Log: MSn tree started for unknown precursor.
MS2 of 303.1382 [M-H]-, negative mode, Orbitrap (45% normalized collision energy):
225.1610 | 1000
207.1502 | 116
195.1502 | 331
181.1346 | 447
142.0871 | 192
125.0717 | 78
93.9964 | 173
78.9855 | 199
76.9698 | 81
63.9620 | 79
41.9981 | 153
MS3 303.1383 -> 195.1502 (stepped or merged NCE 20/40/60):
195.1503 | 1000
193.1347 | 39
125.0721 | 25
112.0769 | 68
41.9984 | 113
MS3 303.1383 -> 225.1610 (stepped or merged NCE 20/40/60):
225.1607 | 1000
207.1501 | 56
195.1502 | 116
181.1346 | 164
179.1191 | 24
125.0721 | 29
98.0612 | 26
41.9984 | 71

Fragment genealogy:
C13H23N2O4S- -(C2H4O3S)-> C11H19N2O-
C13H23N2O4S- -(CH2O2S)-> C12H21N2O2-
{"formula": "C13H24N2O4S", "name": "N-(1-methanesulfonylpiperidin-3-yl)-2-methyloxane-4-carboxamide", "smiles": "CC1CC(C(=O)NC2CCCN(S(C)(=O)=O)C2)CCO1"}
